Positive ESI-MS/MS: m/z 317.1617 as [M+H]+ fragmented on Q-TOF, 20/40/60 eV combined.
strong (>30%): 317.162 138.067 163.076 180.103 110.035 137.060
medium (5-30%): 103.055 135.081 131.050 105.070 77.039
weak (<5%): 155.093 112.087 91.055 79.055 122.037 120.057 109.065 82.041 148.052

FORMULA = C16H20N4O3
SMILES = CCn1cc(NC(=O)NC2COc3c(cccc3OC)C2)cn1
